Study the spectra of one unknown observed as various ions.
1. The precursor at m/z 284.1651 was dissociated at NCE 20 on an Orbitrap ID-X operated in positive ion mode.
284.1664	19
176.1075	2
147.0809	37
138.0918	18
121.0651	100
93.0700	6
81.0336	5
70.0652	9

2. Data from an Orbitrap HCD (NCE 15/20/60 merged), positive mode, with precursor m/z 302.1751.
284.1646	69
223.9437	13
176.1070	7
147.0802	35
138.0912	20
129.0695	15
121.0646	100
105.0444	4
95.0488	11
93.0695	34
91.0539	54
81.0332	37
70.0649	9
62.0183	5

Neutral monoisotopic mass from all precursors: 301.1684 from 284.1651 as [M+H-H2O]+, 301.1678 from 302.1751 as [M+H]+.
Formula: C18H23NO3
For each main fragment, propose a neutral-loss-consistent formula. from the [M+H]+ precursor, 284.1646 C18H22NO2+, 147.0802 C10H11O+, 121.0646 C8H9O+, 91.0539 C7H7+, 81.0332 C5H5O+
Give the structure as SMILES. c1ccc(CCCC(=O)NCC(C)(O)Cc2ccco2)cc1
